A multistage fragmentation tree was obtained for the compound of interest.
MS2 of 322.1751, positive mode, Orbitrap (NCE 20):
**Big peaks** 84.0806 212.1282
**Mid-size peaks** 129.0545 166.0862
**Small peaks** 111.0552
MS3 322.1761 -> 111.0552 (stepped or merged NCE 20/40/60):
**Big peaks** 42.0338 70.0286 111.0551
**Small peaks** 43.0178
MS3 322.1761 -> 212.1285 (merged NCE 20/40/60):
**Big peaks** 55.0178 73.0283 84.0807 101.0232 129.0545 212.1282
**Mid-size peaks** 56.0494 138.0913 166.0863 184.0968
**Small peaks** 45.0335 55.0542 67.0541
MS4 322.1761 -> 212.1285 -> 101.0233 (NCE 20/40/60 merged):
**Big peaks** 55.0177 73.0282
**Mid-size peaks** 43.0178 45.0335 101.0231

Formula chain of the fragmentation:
C16H24N3O4+ -(C11H17NO3)-> C5H7N2O+
C16H24N3O4+ -(C5H6N2O)-> C11H18NO3+ -(C7H13N)-> C4H5O3+
What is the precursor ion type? [M+H]+
Candidate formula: C16H23N3O4
Structure, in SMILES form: c1(OC2CCCN(C(=O)CCC(=O)OCC)C2)ccnc(C)n1
